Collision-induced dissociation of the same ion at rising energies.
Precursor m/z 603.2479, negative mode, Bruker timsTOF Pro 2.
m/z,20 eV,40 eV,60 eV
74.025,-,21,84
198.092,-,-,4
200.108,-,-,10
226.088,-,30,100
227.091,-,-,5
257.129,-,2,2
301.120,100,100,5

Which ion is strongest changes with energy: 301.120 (C16H17N2O4-) at the low end, 226.088 (C14H12NO2-) at the high end.
Question: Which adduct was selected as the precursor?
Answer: [2M-H]-
Question: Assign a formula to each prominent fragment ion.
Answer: 301.120 C16H17N2O4-; 226.088 C14H12NO2-; 74.025 C2H4NO2-
Question: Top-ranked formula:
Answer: C16H18N2O4
Question: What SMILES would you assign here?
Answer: O=C(O)CNC(=O)Cc1ccc(NC(=O)C2CC=CC2)cc1
Question: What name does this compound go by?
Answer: 2-{2-[4-(cyclopent-3-ene-1-amido)phenyl]acetamido}acetic acid
